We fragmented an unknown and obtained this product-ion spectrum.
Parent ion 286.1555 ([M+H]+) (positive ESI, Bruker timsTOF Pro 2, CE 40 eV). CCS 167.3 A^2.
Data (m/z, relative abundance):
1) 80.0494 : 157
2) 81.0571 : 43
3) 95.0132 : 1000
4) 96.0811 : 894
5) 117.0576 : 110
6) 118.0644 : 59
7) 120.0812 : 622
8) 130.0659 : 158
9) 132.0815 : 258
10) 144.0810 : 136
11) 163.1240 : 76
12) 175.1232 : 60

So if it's [M+H]+, the molecule itself is 286.1555 - 1.0073 = 285.1482 Da.
At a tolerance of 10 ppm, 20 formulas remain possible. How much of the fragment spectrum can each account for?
C16H19N3O2 +1.7 ppm, 98%
C13H20FN3O3 -2.3 ppm, 90%
C14H24NO3P -4.1 ppm, 88%
C15H24ClNO2 -4.7 ppm, 76%
C11H20ClN7 +4.7 ppm, 90%
C16H19N3O2 explains the most fragment signal, so it is taken as the formula (+1.7 ppm, 9 rings plus double bonds).
The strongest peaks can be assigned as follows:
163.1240 C10H15N2+, loss of C6H5NO2
144.0810 C10H10N+, loss of C6H10N2O2
132.0815 C9H10N+, loss of C7H10N2O2
130.0659 C9H8N+, loss of C7H12N2O2
120.0812 C8H10N+, loss of C8H10N2O2
117.0576 C8H7N+, loss of C8H13N2O2
96.0811 C6H10N+, loss of C10H10N2O2
95.0132 C5H3O2+, loss of C11H17N3
80.0494 C5H6N+, loss of C11H14N2O2
The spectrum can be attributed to N-{[(2R,3S)-1-methyl-2-(pyridin-3-yl)pyrrolidin-3-yl]methyl}furan-2-carboxamide, C16H19N3O2, CN1CCC(CNC(=O)c2ccco2)C1c1cccnc1.
